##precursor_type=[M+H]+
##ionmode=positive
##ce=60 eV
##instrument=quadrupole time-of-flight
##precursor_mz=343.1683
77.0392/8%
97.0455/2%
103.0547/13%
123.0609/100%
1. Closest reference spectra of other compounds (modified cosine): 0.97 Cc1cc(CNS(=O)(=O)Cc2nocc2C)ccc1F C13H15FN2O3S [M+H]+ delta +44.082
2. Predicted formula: C17H19FN6O
3. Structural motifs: amide; benzene ring; imidazole; pyrimidine; aryl fluoride
4. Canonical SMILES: c1nc(N)c2ncn(CCC(=O)N(C)Cc3ccc(F)cc3C)c2n1
5. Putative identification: 3-(6-amino-9H-purin-9-yl)-N-[(4-fluoro-2-methylphenyl)methyl]-N-methylpropanamide
